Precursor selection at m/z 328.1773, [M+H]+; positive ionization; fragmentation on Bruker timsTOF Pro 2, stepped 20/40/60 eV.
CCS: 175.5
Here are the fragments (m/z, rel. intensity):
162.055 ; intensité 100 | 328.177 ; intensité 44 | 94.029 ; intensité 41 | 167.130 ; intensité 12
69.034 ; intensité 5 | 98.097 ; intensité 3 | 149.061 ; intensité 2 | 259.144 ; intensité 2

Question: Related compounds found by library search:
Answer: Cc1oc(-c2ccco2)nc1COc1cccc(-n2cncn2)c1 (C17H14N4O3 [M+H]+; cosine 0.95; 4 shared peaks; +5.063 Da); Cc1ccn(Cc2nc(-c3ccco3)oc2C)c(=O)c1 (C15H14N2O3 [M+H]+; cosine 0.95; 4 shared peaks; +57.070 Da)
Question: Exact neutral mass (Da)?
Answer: 327.1695
Question: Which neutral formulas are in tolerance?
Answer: C17H21N5O2 (+1.5 ppm), C9H25N7O4S (+3.5 ppm), C9H26ClN9S (-6.2 ppm); 30 CHNOPSFCl formulas within 10 ppm
Question: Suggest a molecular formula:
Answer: C17H21N5O2
Question: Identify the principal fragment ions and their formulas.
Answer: 167.130 C8H15N4+, 162.055 C9H8NO2+, 94.029 C5H4NO+, 69.034 C4H5O+
Question: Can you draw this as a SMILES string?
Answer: Cc1oc(-c2ccco2)nc1CN1CCCC(Cn2cncn2)C1
